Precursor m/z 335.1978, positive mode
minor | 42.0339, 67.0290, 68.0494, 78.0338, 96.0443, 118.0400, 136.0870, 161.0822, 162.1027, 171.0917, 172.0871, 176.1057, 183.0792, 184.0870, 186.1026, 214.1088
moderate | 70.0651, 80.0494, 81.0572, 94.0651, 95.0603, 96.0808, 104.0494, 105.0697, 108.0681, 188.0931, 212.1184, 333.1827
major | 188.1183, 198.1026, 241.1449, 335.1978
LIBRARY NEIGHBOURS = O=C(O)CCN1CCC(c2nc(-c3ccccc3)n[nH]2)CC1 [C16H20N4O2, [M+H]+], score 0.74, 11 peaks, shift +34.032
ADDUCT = [M+H]+
NEUTRAL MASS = 334.1906
FORMULA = C19H22N6
FRAGMENTS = 241.1449 C14H17N4+; 212.1184 C13H14N3+; 198.1026 C12H12N3+; 188.1183 C11H14N3+; 96.0808 C6H10N+; 95.0603 C5H7N2+; 80.0494 C5H6N+; 70.0651 C4H8N+
GROUPS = tertiary amine; benzene ring; piperidine; pyrimidine
SMILES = c1(-c2ccccc2)n[nH]c(C2CCN(Cc3nccc(C)n3)CC2)n1
INSTRUMENT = Orbitrap ID-X, MSn scans merged into one pseudo-MS2
COLLISION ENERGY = merged NCE 20/40/45/60
